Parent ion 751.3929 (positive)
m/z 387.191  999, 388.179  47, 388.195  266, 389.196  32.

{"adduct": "[2M+Na]+", "formula": "C20H24N6O", "fragments": "387.191 C20H24N6NaO+", "instrument": "Bruker timsTOF Pro 2", "collision_energy": "stepped 20/40/60 eV", "ccs": "271.2"}
